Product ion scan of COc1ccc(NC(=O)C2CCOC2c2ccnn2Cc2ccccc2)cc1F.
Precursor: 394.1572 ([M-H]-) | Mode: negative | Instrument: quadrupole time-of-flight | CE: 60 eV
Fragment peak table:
mz:152.0151, rel:100, annotation:C7H3FNO2- / mz:125.0284, rel:73, annotation:C6H4FNO- / mz:104.0132, rel:50, annotation:C6H2NO- / mz:76.0185, rel:24, annotation:C5H2N- / mz:124.0203, rel:6, annotation:C6H3FNO- / mz:135.0248, rel:6, annotation:C8H4FO- / mz:178.0320, rel:4, annotation:C9H5FNO2- / mz:111.0244, rel:4 / mz:96.0238, rel:3, annotation:C5H3FN- / mz:225.0661, rel:3, annotation:C13H9N2O2- / mz:215.0650, rel:3
CCS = 205.3
